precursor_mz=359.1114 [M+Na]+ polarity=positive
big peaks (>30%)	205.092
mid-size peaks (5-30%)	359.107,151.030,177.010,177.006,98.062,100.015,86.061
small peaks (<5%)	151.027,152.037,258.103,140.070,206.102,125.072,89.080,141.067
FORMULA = C13H19F3N4OS
FRAGMENTS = 205.092 C7H13F3N2Na+; 151.030 C5H8N2NaS+; 100.015 C5H3NNa+; 98.062 C5H8NO+; 86.061 C4H8NO+
SMILES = CCc1cnc(NC(=O)NCC2CCN(CC(F)(F)F)C2)s1
NAME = 3-(5-ethyl-1,3-thiazol-2-yl)-1-{[1-(2,2,2-trifluoroethyl)pyrrolidin-3-yl]methyl}urea
INSTRUMENT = Bruker timsTOF Pro 2
COLLISION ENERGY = 20/40/60 eV combined
CCS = 181.2
